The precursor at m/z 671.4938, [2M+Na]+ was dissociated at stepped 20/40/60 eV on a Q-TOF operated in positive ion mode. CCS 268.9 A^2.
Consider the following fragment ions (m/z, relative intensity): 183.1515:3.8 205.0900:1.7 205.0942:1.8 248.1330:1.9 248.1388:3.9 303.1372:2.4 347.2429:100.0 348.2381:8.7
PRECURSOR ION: C34H64N8NaO4+
FORMULA: C17H32N4O2
GROUPS: amide, tertiary amine, urea, piperidine
SMILES: CN(C)CC1CCCCN1C(=O)CNC(=O)NC1CCCCC1
